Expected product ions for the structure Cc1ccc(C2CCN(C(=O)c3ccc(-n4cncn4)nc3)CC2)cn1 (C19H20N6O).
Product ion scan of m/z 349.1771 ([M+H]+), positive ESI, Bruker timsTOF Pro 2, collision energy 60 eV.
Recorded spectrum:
91.0297:14 "C5H3N2+"
91.0549:7 "C7H7+"
106.0660:17 "C7H8N+"
118.0408:15
118.0658:8 "C8H8N+"
119.0252:31 "C6H3N2O+"
120.0816:21 "C8H10N+"
132.0816:18 "C9H10N+"
134.0973:75 "C9H12N+"
145.0515:9 "C7H5N4+"
146.0357:100
173.0466:56 "C8H5N4O+"
